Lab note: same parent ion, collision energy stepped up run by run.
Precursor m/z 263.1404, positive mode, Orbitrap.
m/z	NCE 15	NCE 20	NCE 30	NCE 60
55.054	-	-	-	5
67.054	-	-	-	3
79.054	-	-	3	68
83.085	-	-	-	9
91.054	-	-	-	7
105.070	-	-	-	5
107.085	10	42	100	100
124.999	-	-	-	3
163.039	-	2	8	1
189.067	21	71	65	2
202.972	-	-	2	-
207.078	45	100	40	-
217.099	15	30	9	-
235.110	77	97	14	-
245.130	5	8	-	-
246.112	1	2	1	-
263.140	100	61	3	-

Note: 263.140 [C12H24O4P+] is the top peak at low CE, replaced by 107.085 [C8H11+] once the energy is high.
1. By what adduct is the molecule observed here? [M+H]+
2. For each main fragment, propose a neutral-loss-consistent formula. 235.110 C10H20O4P+, 217.099 C10H18O3P+, 207.078 C8H16O4P+, 189.067 C8H14O3P+, 107.085 C8H11+, 79.054 C6H7+
3. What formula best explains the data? C12H23O4P
4. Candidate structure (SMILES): CCOP(=O)(CC(=O)C1CCCCC1)OCC
